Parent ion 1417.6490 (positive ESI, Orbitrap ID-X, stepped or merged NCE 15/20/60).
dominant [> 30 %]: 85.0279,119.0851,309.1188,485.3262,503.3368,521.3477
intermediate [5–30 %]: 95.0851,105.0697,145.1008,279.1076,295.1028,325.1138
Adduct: [M+H]+
Neutral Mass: 1416.6409
Precursor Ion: C64H105O34+
Fragments: 309.1188 C12H21O9+, 295.1028 C11H19O9+, 85.0279 C4H5O2+
Formula: C64H104O34
Np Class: Terpenoids / Triterpenoids / Oleanane triterpenoids
Smiles: OC1COC(OC2C(C)OC(OC3C(OC(=O)C45CCC(C)(C)CC4C4=CCC6C7(C)CC(O)C(OC8OC(COC9OC(COC%10OC(CO)C(O)C(O)C%10O)C(O)C(O)C9O)C(O)C(O)C8O)C(CO)(CO)C7CCC6(C)C4(C)CC5O)OCC(O)C3O)C(O)C2O)C(O)C1O
Name: Deapi-platycoside E
Main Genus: Platycodon
